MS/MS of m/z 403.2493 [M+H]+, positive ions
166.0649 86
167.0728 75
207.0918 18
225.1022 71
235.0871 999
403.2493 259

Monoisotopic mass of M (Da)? 402.2420. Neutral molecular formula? C25H30N4O. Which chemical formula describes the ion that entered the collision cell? C25H31N4O+. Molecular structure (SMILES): Cc1nc2cc(C(=O)N3CCCC(C4CCCNC4)C3)ccc2n1-c1ccccc1. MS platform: Orbitrap ID-X. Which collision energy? stepped or merged NCE 20/45/60.
